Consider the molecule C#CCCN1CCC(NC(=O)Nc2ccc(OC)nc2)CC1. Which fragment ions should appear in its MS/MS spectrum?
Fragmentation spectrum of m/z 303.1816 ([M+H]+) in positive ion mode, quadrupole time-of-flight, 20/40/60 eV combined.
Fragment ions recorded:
mz,I(rel)
80.0501,3
82.0654,6
108.0817,3
136.1127,46
139.0871,4
151.0510,36
153.1396,48
179.1185,12
303.1822,100
Collision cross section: 177.2
